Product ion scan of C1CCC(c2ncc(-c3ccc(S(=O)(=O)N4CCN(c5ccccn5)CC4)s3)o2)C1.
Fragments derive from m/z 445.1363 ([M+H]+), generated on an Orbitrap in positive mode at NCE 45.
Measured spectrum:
**major (over 30%)** 95.0601
**moderate (5 to 30%)** 107.0601 119.0601 121.0758 133.0759 162.1026 178.0323 219.0717
**minor (up to 5%)** 56.0492 120.0680 131.0602 135.0915 190.0684 218.0641 234.0592 445.1391
